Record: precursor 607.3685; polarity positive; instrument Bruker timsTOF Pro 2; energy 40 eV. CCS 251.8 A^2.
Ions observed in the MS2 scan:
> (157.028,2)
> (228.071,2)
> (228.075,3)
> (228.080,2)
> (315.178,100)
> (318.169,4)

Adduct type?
[2M+Na]+
Proposed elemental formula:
C15H24N4O2
Product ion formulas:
315.178 C15H24N4NaO2+
Enter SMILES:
CCN(C(=O)N(C)CC(=O)Nc1cccc(C)n1)C(C)C
